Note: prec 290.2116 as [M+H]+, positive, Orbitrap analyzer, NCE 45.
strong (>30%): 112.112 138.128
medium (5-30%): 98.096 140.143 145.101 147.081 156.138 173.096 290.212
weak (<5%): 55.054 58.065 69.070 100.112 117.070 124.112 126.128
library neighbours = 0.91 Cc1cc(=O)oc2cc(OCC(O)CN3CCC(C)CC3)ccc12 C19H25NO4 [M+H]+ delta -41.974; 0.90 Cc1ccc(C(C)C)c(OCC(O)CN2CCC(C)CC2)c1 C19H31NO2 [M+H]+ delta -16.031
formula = C18H27NO2
smiles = CC1CCCN(CC(O)COc2ccc3c(c2)CCC3)C1
